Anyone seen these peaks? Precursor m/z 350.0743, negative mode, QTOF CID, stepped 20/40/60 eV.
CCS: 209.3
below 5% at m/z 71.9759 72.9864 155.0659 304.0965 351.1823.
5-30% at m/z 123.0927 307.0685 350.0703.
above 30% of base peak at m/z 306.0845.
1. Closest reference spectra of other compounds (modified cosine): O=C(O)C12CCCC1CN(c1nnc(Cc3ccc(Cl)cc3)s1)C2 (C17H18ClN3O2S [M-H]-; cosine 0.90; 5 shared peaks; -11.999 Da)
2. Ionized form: [M-H]-
3. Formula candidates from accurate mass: C16H18ClN3O2S (+2.1 ppm), C13H16ClF6NO (-2.5 ppm), C14H11F6N3O (+2.7 ppm), C25H9N3 (+5.5 ppm), C12H22N3O3PS2 (-7.0 ppm); 105 CHNOPSFCl formulas within 10 ppm
4. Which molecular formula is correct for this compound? C16H18ClN3O2S
5. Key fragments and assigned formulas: 306.0845 C15H17ClN3S-
6. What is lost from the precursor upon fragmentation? CO2 (carbon dioxide) to 306.0845
7. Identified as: 1-{5-[(4-chlorophenyl)methyl]-1,3,4-thiadiazol-2-yl}-5-methylpiperidine-3-carboxylic acid
8. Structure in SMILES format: C(=O)(O)C1CC(C)CN(c2nnc(Cc3ccc(Cl)cc3)s2)C1
